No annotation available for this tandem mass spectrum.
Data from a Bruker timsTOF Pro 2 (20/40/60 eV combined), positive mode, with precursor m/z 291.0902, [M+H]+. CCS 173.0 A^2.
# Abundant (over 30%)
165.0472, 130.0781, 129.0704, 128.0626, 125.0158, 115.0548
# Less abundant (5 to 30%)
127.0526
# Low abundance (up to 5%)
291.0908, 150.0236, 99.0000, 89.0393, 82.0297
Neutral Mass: 290.0822
Precursor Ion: C15H16ClN2O2+
Diagnostic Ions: 125.0158 = chlorobenzyl
Formula: C15H15ClN2O2
Rdbe: 9
Groups: amide; benzene ring; aryl chloride
Smiles: c1(Cl)ccccc1C1CC(NC(=O)c2cc(C)no2)C1
